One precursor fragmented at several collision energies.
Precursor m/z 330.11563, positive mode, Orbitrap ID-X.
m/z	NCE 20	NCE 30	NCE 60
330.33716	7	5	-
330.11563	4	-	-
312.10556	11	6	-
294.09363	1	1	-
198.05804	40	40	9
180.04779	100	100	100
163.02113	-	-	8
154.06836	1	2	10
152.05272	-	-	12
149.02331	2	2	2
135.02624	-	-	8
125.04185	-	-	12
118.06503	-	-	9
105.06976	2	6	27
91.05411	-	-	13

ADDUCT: [M+H]+
FRAGMENTS: 312.10556 C18H18NO2S+; 198.05804 C9H12NO2S+; 180.04779 C9H10NOS+; 152.05272 C8H10NS+; 125.04185 C7H9S+; 105.06976 C8H9+; 91.05411 C7H7+
FORMULA: C18H19NO3S
SMILES: C(=O)(O)c1c(NC(=O)CCc2ccccc2)sc2c1CCCC2
